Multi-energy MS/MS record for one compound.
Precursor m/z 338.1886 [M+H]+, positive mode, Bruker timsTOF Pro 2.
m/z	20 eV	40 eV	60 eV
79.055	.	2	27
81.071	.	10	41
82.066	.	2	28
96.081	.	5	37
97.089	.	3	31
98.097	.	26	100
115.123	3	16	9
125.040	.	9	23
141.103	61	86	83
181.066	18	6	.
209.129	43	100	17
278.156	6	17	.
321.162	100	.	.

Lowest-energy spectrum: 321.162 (C17H22FN2O3+) on top. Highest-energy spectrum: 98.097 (C6H12N+) on top.
Which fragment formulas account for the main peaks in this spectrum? 321.162 C17H22FN2O3+, 278.156 C16H21FNO2+, 181.066 C10H10FO2+, 141.103 C7H13N2O+, 125.040 C7H6FO+, 115.123 C6H15N2+, 98.097 C6H12N+, 97.089 C6H11N+
State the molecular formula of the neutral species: C17H24FN3O3
Give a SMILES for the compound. C(CCOc1ccccc1F)C(=O)N1CCCCC1CNC(N)=O
